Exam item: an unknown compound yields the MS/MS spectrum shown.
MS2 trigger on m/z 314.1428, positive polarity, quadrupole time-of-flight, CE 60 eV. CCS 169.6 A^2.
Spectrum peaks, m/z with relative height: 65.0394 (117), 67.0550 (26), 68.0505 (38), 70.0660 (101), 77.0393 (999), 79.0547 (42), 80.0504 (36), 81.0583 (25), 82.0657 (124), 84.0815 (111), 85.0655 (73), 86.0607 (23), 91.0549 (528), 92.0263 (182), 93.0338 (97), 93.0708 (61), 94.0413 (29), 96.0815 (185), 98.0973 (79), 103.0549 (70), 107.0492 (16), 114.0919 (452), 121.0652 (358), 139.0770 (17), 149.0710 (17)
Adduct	[M+H]+
Formula	C15H23NO4S
Smiles	CCOc1cccc(S(=O)(=O)N2CCCC(COC)C2)c1
Name	1-(3-ethoxybenzenesulfonyl)-3-(methoxymethyl)piperidine
